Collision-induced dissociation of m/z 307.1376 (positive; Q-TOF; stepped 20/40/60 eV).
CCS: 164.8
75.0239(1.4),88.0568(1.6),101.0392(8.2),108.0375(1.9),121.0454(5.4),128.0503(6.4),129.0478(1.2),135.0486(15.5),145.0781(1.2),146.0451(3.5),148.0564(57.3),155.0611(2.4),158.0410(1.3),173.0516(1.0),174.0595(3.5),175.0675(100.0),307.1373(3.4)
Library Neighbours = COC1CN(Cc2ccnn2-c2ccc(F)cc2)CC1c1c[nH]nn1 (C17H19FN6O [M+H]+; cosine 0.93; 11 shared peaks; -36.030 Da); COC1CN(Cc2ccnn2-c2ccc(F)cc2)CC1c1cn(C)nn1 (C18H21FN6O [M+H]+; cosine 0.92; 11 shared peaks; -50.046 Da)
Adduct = [M+H]+
Neutral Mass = 306.1292
Formula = C15H16F2N4O
Fragments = 128.0503 C6H7FNO+; 101.0392 C5H6FO+
Smiles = NC(=O)C1CC(F)CN1Cc1ccnn1-c1ccc(F)cc1
